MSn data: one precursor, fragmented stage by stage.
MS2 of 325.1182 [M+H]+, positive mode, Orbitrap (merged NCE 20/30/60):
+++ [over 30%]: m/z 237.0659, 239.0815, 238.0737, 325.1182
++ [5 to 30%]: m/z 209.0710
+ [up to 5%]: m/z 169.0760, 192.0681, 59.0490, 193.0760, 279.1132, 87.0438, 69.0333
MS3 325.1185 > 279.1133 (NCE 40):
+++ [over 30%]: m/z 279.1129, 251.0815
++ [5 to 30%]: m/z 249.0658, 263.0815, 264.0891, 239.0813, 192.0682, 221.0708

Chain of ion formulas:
C18H17N2O4+ -(CH2O2)-> C17H15N2O2+
Q: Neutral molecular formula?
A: C18H16N2O4
Q: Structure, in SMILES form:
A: CC(C)(Oc1cc2c(cc1-c1cncc(C#N)c1)CCO2)C(=O)O
